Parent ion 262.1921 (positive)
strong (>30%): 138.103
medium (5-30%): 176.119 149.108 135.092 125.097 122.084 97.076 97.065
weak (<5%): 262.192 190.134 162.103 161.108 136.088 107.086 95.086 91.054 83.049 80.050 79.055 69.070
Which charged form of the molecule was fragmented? [M+H]+. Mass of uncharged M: 261.1841. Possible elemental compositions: C12H24FN3O2 (-1.7 ppm), C15H23N3O (+2.7 ppm), C13H28NO2P (-3.6 ppm), C14H28ClNO (-4.3 ppm), C8H20FN9 (+8.6 ppm). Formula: C15H23N3O. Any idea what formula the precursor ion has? C15H24N3O+. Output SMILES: Cc1cc(N(C)C2C3CCOC3C2(C)C)nc(C)n1. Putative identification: N-{7,7-dimethyl-2-oxabicyclo[3.2.0]heptan-6-yl}-N,2,6-trimethylpyrimidin-4-amine. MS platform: Bruker timsTOF Pro 2. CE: 40 eV. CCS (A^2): 163.8.
